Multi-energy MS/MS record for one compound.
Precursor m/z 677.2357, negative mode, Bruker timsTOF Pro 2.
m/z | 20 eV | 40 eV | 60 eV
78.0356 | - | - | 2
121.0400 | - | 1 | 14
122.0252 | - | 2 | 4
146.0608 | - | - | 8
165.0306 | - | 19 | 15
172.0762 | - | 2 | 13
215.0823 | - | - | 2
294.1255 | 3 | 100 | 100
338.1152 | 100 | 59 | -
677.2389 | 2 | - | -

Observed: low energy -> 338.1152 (C18H16N3O4-) base peak; high energy -> 294.1255 (C17H16N3O2-) base peak.
Question: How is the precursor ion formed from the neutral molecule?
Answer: [2M-H]-
Question: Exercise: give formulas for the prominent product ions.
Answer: 338.1152 C18H16N3O4-; 294.1255 C17H16N3O2-; 172.0762 C11H10NO-; 165.0306 C7H5N2O3-; 121.0400 C6H5N2O-
Question: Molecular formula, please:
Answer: C18H17N3O4
Question: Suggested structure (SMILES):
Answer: CC(NC(=O)c1ccc(C(=O)O)nc1)c1ccc2c(c1)CCC(=O)N2
